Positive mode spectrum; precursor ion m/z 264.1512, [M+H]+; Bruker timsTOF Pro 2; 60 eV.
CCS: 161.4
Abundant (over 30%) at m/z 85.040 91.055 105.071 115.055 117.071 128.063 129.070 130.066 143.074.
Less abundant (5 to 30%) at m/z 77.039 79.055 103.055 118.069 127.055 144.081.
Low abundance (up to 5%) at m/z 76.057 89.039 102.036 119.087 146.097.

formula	C14H18FN3O
smiles	O=C(NCC1Cc2ccccc2CN1)N1CC(F)C1
name	3-fluoro-N-[(1,2,3,4-tetrahydroisoquinolin-3-yl)methyl]azetidine-1-carboxamide
